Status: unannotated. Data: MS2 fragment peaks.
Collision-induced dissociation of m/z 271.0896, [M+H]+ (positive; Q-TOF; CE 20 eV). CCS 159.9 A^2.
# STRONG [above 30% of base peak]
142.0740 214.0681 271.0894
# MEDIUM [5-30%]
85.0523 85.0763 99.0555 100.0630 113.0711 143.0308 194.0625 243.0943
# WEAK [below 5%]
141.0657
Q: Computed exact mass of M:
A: 270.0816
Q: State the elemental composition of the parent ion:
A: C12H13F2N2O3+
Q: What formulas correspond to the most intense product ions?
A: 243.0943 C11H13F2N2O2+; 214.0681 C10H10F2NO2+; 142.0740 C6H10N2O2+
Q: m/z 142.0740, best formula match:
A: C6H10N2O2+
Q: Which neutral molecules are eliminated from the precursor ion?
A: CO (carbon monoxide) to 243.0943
Q: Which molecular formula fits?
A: C12H12F2N2O3
Q: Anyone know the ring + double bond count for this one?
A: 7
Q: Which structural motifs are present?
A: amide; lactam; benzene ring; piperazine; aryl fluoride
Q: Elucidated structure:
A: O=C1CN(C(=O)COc2ccc(F)cc2F)CCN1
Q: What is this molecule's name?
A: 4-[2-(2,4-difluorophenoxy)acetyl]piperazin-2-one
